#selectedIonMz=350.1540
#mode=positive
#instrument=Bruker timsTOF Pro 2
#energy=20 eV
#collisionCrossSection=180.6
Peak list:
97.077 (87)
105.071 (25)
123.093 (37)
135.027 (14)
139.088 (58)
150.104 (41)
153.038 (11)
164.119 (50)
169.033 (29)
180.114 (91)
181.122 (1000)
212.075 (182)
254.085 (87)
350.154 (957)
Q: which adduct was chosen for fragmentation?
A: [M+H]+
Q: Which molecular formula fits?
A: C17H23N3O3S
Q: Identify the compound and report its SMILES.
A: CCc1ccccc1S(=O)(=O)N1CCOC(c2cnn(CC)c2)C1
